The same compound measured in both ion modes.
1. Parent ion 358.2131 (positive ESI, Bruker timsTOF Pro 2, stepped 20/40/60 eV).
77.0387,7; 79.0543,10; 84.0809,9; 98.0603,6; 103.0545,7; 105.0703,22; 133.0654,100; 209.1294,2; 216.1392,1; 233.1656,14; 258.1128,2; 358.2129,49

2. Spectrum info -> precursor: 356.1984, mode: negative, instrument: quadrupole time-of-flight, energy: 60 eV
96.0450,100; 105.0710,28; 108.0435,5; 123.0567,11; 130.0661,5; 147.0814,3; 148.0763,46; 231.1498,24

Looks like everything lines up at 357.2058 from 358.2131 as [M+H]+, 357.2057 from 356.1984 as [M-H]- neutral.
formula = C20H27N3O3
fragments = from the [M+H]+ precursor, 233.1656 C14H21N2O+; 133.0654 C9H9O+; 105.0703 C8H9+; 84.0809 C5H10N+; 79.0543 C6H7+
smiles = CCc1ccc(C(=O)NC2CCCN(C(=O)C3CCCC(=O)N3)C2)cc1
name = 4-ethyl-N-[(3S)-1-[(2R)-6-oxopiperidine-2-carbonyl]piperidin-3-yl]benzamide
